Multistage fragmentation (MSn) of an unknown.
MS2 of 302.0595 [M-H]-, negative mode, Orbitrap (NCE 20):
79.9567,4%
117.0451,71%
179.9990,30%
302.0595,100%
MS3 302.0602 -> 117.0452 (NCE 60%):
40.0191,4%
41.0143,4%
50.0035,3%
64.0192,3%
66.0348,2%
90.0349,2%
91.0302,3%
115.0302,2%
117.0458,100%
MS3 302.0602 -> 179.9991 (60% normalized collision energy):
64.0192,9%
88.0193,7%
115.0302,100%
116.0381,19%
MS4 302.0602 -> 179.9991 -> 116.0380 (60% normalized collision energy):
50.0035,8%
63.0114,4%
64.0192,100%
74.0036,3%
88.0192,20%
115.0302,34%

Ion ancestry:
C14H12N3O3S- -(C7H7NO3S)-> C7H5N2-
C14H12N3O3S- -(C7H8NO)-> C7H4N2O2S- -(O2S)-> C7H4N2-
What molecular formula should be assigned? C14H13N3O3S
Any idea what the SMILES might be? COc1ccccc1NS(=O)(=O)c1c[nH]c2ncccc12
